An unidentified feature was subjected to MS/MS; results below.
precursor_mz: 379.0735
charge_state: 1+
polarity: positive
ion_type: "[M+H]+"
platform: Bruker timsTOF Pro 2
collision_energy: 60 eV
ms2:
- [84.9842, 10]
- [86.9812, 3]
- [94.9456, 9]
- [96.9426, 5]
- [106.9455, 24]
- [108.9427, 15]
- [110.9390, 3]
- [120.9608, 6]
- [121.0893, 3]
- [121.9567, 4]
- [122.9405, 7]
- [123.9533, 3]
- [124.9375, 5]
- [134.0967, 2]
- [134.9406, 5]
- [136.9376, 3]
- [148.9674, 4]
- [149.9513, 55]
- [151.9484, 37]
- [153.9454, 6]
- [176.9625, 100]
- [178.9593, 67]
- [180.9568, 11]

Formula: C17H16Cl2N4O2
Smiles: Cc1ccc(N(CCC#N)C(=O)Cn2ncc(Cl)c(Cl)c2=O)cc1C
